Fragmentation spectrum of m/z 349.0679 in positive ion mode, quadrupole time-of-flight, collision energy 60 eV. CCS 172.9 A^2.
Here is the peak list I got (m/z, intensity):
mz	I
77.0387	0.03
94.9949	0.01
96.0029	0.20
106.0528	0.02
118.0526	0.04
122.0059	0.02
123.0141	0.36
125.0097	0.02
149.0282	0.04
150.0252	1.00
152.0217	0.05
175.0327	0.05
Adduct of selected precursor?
[M+H]+
Which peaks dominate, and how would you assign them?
175.0327 C9H7N2S+, 150.0252 C7H6N2S+, 123.0141 C6H5NS+, 96.0029 C5H4S+, 77.0387 C6H5+
What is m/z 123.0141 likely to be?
C6H5NS+
What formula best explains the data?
C16H16N2O3S2
Anyone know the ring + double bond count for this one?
10
Structural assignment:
COCCN(c1nc2ccccc2s1)S(=O)(=O)c1ccccc1
Compound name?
N-(1,3-benzothiazol-2-yl)-N-(2-methoxyethyl)benzenesulfonamide
